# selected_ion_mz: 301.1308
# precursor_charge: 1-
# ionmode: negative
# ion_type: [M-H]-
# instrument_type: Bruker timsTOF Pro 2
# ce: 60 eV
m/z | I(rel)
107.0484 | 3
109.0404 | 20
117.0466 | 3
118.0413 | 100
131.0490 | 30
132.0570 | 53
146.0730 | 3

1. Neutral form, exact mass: 302.1379
2. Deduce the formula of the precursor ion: C15H17N4O3-
3. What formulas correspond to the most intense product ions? 146.0730 C8H8N3-, 132.0570 C7H6N3-, 118.0413 C6H4N3-, 109.0404 C5H5N2O-
4. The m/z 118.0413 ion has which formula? C6H4N3-
5. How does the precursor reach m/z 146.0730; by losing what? C7H9NO3
6. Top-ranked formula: C15H18N4O3
7. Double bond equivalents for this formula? 9
8. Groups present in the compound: aniline nitrogen, urea, pyridine, morpholine, furan
9. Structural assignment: O=C(NCc1ccoc1)Nc1cccnc1N1CCOCC1
